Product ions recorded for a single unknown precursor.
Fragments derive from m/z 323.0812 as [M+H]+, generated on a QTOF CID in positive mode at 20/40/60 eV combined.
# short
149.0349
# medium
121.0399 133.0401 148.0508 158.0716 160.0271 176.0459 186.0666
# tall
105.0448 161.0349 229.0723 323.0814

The [M+H]+ assignment implies a neutral mass of 323.0812 - 1.0073 = 322.0739 Da.
Exam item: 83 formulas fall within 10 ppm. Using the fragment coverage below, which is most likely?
C11H8F2N8O2 +0.3 ppm, 100%
C13H11F5N2O2 -0.5 ppm, 100%
C13H14N4O4S +1.1 ppm, 100%
Candidates C13H14N4O4S and C11H8F2N8O2 share identical fragment coverage; final call C13H14N4O4S (+1.1 ppm, RDBE 9).
Peak-by-peak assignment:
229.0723 C11H9N4O2+, loss of C2H6O2S
133.0401 C7H5N2O+, loss of C6H10N2O3S
105.0448 C6H5N2+, loss of C7H10N2O4S
Final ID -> CCS(=O)(=O)CCc1noc(-c2cccc3[nH]c(=O)[nH]c23)n1 | C13H14N4O4S
